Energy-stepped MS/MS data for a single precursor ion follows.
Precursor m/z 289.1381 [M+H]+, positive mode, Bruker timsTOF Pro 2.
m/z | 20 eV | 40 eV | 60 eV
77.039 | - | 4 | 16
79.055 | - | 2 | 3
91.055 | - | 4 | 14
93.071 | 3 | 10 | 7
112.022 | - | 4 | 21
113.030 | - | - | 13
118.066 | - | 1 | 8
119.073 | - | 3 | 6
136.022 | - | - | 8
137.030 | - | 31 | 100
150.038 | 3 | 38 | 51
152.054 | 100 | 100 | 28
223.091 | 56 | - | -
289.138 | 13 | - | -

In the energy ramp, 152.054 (C8H10NS+) starts as the base peak and 137.030 (C7H7NS+) ends as it.
Formula	C16H20N2OS
Smiles	Cc1csc(C(NC(=O)C2CC3C=CC2C3)C2CC2)n1
Name	N-[cyclopropyl(4-methyl-1,3-thiazol-2-yl)methyl]bicyclo[2.2.1]hept-5-ene-2-carboxamide
